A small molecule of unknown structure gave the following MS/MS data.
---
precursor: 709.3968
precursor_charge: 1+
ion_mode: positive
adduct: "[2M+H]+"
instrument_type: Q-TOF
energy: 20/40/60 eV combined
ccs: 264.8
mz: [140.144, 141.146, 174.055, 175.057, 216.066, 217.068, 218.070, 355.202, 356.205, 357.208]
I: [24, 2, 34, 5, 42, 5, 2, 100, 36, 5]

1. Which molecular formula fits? C21H26N2O3
2. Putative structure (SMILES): O=C1c2cc(C)ccc2C(=O)N1CCC(=O)N1CCCC2CCCCC21
3. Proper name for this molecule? 2-[3-(decahydroquinolin-1-yl)-3-oxopropyl]-5-methyl-2,3-dihydro-1H-isoindole-1,3-dione
